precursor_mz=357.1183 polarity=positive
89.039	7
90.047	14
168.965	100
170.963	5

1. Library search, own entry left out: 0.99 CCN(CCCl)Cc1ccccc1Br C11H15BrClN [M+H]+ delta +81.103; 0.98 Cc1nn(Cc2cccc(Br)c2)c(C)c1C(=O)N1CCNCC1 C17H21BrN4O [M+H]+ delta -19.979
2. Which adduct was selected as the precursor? [M+H]+
3. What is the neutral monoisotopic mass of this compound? 356.1099
4. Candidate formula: C16H25BrN2O2
5. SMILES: c1cccc(CN2CCC(NCC(O)COC)CC2)c1Br
6. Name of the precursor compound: (2S)-1-({1-[(2-bromophenyl)methyl]piperidin-4-yl}amino)-3-methoxypropan-2-ol
7. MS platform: Bruker timsTOF Pro 2
8. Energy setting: 60 eV
